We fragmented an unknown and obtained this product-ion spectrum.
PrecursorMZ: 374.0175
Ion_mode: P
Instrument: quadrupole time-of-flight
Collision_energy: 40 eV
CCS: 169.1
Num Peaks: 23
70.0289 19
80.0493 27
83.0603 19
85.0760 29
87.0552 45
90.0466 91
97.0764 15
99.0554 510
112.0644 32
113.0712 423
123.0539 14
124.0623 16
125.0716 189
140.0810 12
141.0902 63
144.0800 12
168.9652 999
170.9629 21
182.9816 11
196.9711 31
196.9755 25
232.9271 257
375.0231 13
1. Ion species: [M+H]+
2. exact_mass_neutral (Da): 373.0096
3. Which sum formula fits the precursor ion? C13H17BrN3O3S+
4. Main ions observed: 232.9271 C7H6BrO2S+, 168.9652 C7H6Br+, 125.0716 C6H9N2O+, 113.0712 C5H9N2O+, 112.0644 C5H8N2O+, 99.0554 C4H7N2O+, 90.0466 C7H6+, 87.0552 C3H7N2O+
5. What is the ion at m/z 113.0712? C5H9N2O+
6. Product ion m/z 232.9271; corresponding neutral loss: C6H11N3O
7. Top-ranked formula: C13H16BrN3O3S
8. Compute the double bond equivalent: 7
9. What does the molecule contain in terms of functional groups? sulfonamide; urea; benzene ring; aryl bromide
10. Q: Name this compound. 1-[1-(2-bromo-3-methylbenzenesulfonyl)azetidin-3-yl]imidazolidin-2-one
11. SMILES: Cc1cccc(S(=O)(=O)N2CC(N3CCNC3=O)C2)c1Br
